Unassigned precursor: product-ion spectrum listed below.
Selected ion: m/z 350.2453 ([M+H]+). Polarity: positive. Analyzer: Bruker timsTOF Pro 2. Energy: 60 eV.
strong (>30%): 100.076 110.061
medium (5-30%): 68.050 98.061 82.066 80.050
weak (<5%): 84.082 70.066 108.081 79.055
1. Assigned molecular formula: C19H31N3O3
2. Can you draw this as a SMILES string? Cc1noc(C)c1COC1CCN(CC(=O)N(CC(C)C)C2CC2)C1
